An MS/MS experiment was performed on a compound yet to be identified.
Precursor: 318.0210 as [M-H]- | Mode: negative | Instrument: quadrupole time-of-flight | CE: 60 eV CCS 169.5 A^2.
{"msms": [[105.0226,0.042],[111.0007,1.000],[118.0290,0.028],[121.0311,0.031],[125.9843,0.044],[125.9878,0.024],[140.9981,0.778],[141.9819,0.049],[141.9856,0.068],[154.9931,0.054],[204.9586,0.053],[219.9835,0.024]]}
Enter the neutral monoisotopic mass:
319.0281
Identify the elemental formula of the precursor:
C12H13ClNO5S-
What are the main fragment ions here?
111.0007 C6H4Cl-
Ion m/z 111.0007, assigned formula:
C6H4Cl-
Neutral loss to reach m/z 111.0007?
C6H9NO5S
Elemental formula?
C12H14ClNO5S
Rings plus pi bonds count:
6
Notes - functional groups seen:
carboxylic acid, methoxy, sulfonamide, benzene ring, aryl chloride
Proposed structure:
C=CCC(NS(=O)(=O)c1ccc(OC)c(Cl)c1)C(=O)O
What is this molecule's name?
2-(3-chloro-4-methoxybenzenesulfonamido)pent-4-enoic acid
